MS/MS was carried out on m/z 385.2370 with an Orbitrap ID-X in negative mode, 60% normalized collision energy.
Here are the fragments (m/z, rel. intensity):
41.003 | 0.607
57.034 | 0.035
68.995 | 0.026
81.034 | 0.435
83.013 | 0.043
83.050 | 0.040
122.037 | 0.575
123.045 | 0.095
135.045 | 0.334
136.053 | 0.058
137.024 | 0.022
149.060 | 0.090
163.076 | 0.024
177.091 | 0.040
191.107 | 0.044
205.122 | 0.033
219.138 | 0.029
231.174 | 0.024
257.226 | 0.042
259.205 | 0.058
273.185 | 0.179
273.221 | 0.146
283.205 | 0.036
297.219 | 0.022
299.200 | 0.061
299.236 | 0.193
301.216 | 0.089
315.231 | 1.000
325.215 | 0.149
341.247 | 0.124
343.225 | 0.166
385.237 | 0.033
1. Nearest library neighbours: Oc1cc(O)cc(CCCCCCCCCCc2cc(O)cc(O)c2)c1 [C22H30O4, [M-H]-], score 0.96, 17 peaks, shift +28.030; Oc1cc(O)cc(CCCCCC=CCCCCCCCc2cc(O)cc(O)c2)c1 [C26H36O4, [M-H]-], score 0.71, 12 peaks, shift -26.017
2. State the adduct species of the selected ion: [M-H]-
3. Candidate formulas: C17H31FN6O3 (+0.3 ppm), C19H34F4O3 (-0.3 ppm), C14H32F2N6O4 (-2.7 ppm), C22H36F2OS (-3.2 ppm), C24H34O4 (-3.7 ppm); 21 CHNOPSFCl formulas within 5 ppm
4. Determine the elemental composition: C24H34O4
5. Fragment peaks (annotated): 341.247 C23H33O2-, 259.205 C18H27O-, 149.060 C9H9O2-, 136.053 C8H8O2-, 135.045 C8H7O2-, 123.045 C7H7O2-, 122.037 C7H6O2-, 81.034 C5H5O-
6. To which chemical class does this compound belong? Benzenoids > Phenols > Benzenediols
7. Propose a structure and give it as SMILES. Oc1cc(O)cc(CCCCCCCCCCCCc2cc(O)cc(O)c2)c1
